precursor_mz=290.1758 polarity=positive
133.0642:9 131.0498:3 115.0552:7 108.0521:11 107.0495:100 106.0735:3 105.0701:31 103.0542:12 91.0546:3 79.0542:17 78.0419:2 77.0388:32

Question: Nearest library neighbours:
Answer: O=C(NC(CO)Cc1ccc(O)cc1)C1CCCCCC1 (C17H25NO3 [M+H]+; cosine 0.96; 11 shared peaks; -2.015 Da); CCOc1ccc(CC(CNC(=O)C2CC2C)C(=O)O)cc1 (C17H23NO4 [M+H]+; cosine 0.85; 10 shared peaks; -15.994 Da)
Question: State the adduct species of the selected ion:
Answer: [M+H-NH3]+
Question: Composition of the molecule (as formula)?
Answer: C17H26N2O3
Question: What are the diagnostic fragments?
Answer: 107.0495 = hydroxybenzyl, 91.0546 = benzyl/tropylium, 77.0388 = phenyl
Question: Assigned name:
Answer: 3-(2,2-dimethylpropanamido)-2-[(4-ethoxyphenyl)methyl]propanamide
Question: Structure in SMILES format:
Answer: c1cc(OCC)ccc1CC(CNC(=O)C(C)(C)C)C(N)=O
Question: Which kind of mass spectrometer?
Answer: Bruker timsTOF Pro 2
Question: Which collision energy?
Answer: 60 eV
Question: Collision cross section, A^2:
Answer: 170.9
